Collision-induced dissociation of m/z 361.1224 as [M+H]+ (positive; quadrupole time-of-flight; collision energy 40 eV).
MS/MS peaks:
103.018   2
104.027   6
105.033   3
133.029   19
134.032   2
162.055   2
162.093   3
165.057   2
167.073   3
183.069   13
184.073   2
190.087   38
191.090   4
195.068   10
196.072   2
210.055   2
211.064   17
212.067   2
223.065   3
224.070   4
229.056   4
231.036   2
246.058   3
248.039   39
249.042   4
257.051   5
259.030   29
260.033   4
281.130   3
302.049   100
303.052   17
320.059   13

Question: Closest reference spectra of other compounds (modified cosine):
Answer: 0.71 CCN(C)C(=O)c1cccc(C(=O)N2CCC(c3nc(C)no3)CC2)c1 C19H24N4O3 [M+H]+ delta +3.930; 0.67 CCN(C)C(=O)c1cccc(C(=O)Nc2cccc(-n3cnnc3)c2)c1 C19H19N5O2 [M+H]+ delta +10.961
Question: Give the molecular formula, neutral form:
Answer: C18H20N2O4S
Question: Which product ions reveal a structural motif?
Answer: 105.033 = benzoyl
Question: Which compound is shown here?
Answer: N1-ethyl-N3-(4-methanesulfonylphenyl)-N1-methylbenzene-1,3-dicarboxamide
Question: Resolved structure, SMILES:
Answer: CCN(C)C(=O)c1cccc(C(=O)Nc2ccc(S(C)(=O)=O)cc2)c1
